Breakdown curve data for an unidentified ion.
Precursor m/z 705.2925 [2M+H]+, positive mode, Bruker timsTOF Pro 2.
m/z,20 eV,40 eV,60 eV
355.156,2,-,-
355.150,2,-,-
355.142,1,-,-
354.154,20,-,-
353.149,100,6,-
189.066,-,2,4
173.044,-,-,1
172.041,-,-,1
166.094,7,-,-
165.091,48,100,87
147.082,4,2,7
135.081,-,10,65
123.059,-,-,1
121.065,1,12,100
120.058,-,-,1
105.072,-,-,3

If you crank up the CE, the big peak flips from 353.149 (C20H21N2O4+) to 121.065 (C8H9O+).
formula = C20H20N2O4
smiles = COc1ccc(C(CCO)NC(=O)c2c[nH]c(=O)c3ccccc23)cc1
